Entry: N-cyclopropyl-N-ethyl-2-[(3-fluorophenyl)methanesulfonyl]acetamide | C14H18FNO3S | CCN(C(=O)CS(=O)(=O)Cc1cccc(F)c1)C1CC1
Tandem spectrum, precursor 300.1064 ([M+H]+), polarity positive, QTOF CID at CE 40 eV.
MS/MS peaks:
<5%: 84.081 [C5H10N+] | 5-30%: 86.097 [C5H12N+] 83.030 112.076 [C6H10NO+] | >30%: 109.045 [C7H6F+]
CCS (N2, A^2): 161.1
